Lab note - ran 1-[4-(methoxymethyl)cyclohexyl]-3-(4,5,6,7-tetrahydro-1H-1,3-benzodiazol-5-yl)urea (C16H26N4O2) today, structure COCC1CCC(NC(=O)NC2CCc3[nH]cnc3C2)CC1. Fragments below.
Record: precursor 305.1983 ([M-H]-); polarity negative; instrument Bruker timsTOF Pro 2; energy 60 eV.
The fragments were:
strong (>30%): 81.0470 [C4H5N2-] 93.0460 [C5H5N2-] 119.0613 [C7H7N2-] 136.0873 [C7H10N3-]
medium (5-30%): 117.0452 [C7H5N2-]
weak (<5%): 105.0451 [C6H5N2-] 109.0760 [C6H9N2-] 117.0395
CCS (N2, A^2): 176.4
